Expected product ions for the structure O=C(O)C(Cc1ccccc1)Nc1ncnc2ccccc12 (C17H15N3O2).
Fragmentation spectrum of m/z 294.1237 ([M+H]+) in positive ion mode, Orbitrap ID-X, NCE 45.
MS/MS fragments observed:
strong (>30%): 248.1181 221.1074
medium (5-30%): 231.0917 194.0964 146.0711
weak (<5%): 130.0525 157.0633 120.0806
